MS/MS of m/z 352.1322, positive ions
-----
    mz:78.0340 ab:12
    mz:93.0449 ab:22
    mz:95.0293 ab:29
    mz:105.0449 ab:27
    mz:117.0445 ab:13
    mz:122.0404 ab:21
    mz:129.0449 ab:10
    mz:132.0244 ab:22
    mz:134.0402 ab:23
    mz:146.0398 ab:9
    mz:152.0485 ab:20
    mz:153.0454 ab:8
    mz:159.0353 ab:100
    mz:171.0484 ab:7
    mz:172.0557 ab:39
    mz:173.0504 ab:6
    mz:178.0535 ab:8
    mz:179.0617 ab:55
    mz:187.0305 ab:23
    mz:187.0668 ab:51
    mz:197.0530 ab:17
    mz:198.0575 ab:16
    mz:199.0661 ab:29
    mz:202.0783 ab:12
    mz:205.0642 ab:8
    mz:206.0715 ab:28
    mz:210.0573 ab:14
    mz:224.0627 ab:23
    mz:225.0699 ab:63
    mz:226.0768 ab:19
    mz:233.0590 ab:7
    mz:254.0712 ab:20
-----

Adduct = [M+H]+
Formula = C17H14FN7O
Fragments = 224.0627 C13H7FN3+; 206.0715 C13H8N3+; 202.0783 C11H9FN3+; 187.0305 C10H4FN2O+; 159.0353 C9H4FN2+; 146.0398 C9H5FN+; 117.0445 C7H5N2+; 95.0293 C6H4F+
Smiles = O=C(NCc1c[nH]nn1)c1cnn(-c2ccccc2F)c1-n1cccc1
Instrument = Bruker timsTOF Pro 2
Collision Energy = 60 eV
Ccs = 180.6
